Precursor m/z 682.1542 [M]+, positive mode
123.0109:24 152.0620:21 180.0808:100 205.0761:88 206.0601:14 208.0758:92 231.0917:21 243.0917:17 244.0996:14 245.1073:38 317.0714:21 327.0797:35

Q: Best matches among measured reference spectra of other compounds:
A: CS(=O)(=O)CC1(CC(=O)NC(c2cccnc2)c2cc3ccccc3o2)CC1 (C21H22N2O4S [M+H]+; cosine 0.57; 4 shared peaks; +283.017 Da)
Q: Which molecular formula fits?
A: C32H32N3O10S2+
Q: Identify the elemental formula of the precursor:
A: C32H32N3O10S2+
Q: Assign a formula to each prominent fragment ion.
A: 327.0797 C17H15N2O3S+, 208.0758 C14H10NO+, 180.0808 C13H10N+
Q: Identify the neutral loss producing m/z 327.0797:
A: C15H17NO7S
Q: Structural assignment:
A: Cc1ccc(S(=O)(=O)N(CCCC(=O)ON2C(=O)CCC2=O)C(=O)c2c3ccccc3[n+](CCCS(=O)(=O)O)c3ccccc23)cc1
Q: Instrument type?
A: Orbitrap ID-X, MSn scans merged into one pseudo-MS2
Q: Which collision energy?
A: stepped or merged NCE 20/40/45/60
